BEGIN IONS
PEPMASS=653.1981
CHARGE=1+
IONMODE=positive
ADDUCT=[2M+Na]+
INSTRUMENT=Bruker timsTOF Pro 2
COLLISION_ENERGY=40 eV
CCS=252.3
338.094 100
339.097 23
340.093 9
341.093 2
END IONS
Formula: C16H17N3O2S
